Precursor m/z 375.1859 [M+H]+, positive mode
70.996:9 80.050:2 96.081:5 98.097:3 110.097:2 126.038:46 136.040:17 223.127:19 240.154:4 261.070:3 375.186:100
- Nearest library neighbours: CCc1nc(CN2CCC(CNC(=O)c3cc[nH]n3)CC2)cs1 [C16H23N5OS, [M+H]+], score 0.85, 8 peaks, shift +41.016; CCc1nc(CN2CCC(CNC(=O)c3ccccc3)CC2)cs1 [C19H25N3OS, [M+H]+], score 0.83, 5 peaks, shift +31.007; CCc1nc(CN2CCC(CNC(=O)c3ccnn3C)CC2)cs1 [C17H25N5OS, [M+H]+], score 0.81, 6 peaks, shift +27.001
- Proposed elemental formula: C19H26N4O2S
- What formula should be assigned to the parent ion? C19H27N4O2S+
- Functional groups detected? amide, tertiary amine, pyridine, piperidine, thiazole
- Deduced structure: C(c1csc(CC)n1)N1CCC(CNC(=O)c2c(C)ccnc2O)CC1
- MS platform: Bruker timsTOF Pro 2
- Collision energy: stepped 20/40/60 eV
- CCS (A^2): 187.5
